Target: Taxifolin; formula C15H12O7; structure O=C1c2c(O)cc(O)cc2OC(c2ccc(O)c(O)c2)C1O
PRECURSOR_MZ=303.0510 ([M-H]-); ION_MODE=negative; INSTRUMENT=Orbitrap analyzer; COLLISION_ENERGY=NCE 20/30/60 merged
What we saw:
high (>30%): 57.0342	125.0241 [C6H5O3-]	285.0390 [C15H9O6-] | mid (5-30%): 83.0135	123.0448 [C7H7O2-]	153.0191 [C7H5O4-]	175.0397	177.0189 [C9H5O4-]	178.9982 [C8H3O5-]	217.0498 [C12H9O4-]	275.0550 [C14H11O6-]	303.0493 [C15H11O7-]
